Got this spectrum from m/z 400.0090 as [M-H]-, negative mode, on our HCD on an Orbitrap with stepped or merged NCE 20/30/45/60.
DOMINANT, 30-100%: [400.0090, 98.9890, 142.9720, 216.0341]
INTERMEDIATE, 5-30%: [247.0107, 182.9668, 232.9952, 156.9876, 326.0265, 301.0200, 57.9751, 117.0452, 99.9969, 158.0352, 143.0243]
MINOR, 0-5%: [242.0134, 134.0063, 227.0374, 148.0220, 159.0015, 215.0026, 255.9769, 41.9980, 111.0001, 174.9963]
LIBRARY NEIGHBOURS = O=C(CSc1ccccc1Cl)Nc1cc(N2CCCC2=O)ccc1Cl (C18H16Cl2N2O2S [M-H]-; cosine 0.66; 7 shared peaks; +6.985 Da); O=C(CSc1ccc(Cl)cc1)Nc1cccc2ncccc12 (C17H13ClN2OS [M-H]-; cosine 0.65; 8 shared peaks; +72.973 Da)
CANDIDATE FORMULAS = C14H10ClF2N5O3S (+0.5 ppm), C10H13Cl2F4N3O5 (-1.4 ppm), C17H12ClN5OS2 (-2.3 ppm), C10H17ClN5O4PS2 (+3.7 ppm), C23H9F2NS2 (+4.6 ppm); 108 CHNOPSFCl formulas within 5 ppm
FORMULA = C17H12ClN5OS2
SMILES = O=C(CSc1ccc(Cl)cc1)Nc1ccc(-c2nn3cnnc3s2)cc1
